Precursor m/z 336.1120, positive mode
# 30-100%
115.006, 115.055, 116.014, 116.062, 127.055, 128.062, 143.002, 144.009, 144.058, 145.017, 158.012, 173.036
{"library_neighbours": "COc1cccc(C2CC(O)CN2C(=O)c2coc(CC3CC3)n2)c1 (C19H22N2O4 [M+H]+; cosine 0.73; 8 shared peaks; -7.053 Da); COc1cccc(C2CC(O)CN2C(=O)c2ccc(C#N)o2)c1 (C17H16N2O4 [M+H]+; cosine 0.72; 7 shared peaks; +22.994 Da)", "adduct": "[M+H]+", "candidate_formulas": "C13H21NO7S (+2.5 ppm), C16H18ClN3O3 (+3.1 ppm), C8H23Cl2N7OS (-4.4 ppm), C12H24Cl2FNO4 (-5.7 ppm), C10H19F2NO9 (+5.8 ppm); 74 CHNOPSFCl formulas within 10 ppm", "formula": "C16H18ClN3O3", "smiles": "c1c(OC)cccc1C1CC(O)CN1c1nc(OC)ncc1Cl", "instrument": "Bruker timsTOF Pro 2", "collision_energy": "60 eV", "ccs": "173.1"}
